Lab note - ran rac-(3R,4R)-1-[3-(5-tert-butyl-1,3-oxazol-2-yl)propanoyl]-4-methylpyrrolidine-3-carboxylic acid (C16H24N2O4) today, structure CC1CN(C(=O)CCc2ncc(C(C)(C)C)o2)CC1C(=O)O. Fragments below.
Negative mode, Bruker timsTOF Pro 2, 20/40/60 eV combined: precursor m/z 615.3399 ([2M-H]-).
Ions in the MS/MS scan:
(307.1654,999) "C16H23N2O4-"; (263.1751,115) "C15H23N2O2-"; (152.1079,108) "C9H14NO-"; (128.0699,33) "C6H10NO2-"
